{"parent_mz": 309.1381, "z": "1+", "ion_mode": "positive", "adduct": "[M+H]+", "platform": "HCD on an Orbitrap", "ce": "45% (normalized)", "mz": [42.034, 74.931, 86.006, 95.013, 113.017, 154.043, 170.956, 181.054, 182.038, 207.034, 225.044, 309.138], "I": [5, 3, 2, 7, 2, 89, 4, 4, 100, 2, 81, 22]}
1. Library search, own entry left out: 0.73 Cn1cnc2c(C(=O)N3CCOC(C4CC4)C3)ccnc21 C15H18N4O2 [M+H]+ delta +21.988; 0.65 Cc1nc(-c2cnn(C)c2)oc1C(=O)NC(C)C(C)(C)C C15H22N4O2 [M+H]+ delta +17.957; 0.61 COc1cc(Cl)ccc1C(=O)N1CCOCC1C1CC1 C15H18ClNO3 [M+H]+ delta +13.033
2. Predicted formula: C14H20N4O2S
3. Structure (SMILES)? CCCCCCn1c(=O)c2c(nc3n2CCS3)n(C)c1=O
4. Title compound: 3-hexyl-1-methyl-6,7-dihydro[1,3]thiazolo[2,3-f]purine-2,4(1H,3H)-dione
